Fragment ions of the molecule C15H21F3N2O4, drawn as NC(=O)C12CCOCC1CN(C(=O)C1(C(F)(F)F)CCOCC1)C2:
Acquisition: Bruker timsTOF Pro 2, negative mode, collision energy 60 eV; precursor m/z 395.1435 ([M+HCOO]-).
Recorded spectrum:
>30%: 122.0618	195.0769 | 5-30%: 349.1377 | <5%: 152.0732	165.0684	169.0961
Collision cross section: 179.5
